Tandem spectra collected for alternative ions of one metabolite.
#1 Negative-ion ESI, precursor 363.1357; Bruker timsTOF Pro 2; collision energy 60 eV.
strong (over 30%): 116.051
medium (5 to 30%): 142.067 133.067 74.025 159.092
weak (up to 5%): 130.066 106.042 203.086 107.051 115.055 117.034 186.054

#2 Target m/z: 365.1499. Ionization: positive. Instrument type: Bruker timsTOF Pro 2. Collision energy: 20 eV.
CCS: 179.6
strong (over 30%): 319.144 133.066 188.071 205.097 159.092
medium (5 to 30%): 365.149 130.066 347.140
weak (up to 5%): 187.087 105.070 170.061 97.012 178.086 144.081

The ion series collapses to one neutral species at 364.1430 from 363.1357 as [M-H]-, 364.1426 from 365.1499 as [M+H]+.
{"formula": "C21H20N2O4", "fragments": "from the [M-H]- precursor, 159.092 C10H11N2-, 142.067 C10H8N-, 133.067 C9H9O-, 116.051 C8H6N-, 74.025 C2H4NO2-", "smiles": "O=C(O)C(Cc1c[nH]c2ccccc12)NC(=O)C1CCOc2ccccc21"}
